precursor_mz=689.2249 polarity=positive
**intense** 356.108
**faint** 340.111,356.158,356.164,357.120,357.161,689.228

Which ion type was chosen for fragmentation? [2M+Na]+
Q: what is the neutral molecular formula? C18H17F2NO3
What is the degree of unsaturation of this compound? 10
Instrument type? Bruker timsTOF Pro 2
CE: 20 eV
CCS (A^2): 243.2
